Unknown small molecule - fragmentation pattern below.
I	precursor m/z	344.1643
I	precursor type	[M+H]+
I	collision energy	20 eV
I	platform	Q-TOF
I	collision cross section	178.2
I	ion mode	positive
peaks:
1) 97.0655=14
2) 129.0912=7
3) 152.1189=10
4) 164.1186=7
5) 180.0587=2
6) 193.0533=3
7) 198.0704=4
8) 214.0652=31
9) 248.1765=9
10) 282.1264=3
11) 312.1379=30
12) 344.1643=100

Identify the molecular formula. C15H25N3O4S. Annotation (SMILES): COC(CS(=O)(=O)N1CCCC(c2ccn[nH]2)C1)C1CCOC1. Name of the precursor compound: 1-[2-methoxy-2-(oxolan-3-yl)ethanesulfonyl]-3-(1H-pyrazol-5-yl)piperidine.
